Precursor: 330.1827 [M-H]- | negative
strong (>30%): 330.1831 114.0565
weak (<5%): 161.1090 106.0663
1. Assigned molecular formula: C18H25N3O3
2. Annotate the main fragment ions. 114.0565 C5H8NO2-
3. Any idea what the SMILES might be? C1CCC(C(=O)O)N1C(=O)CCN1CCN(c2ccccc2)CC1
4. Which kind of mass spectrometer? Bruker timsTOF Pro 2
5. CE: stepped 20/40/60 eV
6. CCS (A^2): 187.7
